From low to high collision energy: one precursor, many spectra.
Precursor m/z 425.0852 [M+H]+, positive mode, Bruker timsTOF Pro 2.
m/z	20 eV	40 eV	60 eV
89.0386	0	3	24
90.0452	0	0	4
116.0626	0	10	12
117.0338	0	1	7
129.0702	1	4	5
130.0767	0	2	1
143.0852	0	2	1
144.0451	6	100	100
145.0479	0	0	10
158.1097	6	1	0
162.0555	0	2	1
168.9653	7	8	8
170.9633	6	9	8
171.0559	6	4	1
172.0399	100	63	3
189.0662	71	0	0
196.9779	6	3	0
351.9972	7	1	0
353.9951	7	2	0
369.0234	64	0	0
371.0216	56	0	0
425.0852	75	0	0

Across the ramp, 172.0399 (C10H6NO2+) is the base peak at the low end and 144.0451 (C9H6NO+) at the high end.
FRAGMENTS	369.0234 C18H14BrN2O2+; 189.0662 C10H9N2O2+; 172.0399 C10H6NO2+; 144.0451 C9H6NO+; 89.0386 C7H5+
FORMULA	C22H21BrN2O2
SMILES	C(c1cccc(Br)c1)C(CC1CC1)NC(=O)c1cc2ccccc2c(=O)[nH]1
